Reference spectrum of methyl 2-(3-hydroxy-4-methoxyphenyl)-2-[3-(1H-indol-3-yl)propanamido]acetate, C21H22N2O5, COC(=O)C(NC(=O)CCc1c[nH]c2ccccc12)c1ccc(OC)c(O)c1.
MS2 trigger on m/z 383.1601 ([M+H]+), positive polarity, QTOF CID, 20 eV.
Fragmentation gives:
130.0659 9 C9H8N+
152.0718 4 C8H10NO2+
167.0713 8 C9H11O3+
195.0660 100 C10H11O4+
264.1026 6
323.1398 14 C19H19N2O3+
324.1308 5
Collision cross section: 185.5
